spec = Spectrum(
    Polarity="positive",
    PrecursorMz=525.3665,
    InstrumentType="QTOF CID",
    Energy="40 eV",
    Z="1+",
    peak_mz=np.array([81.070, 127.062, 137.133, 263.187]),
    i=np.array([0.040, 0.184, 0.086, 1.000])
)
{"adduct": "[2M+H]+", "neutral_mass": "262.1794", "formula": "C14H22N4O", "fragments": "263.187 C14H23N4O+; 137.133 C10H17+; 127.062 C4H7N4O+", "name": "1-(1H-pyrazol-4-yl)-3-{1,7,7-trimethylbicyclo[2.2.1]heptan-2-yl}urea", "smiles": "CC1(C)C2CCC1(C)C(NC(=O)Nc1cn[nH]c1)C2"}
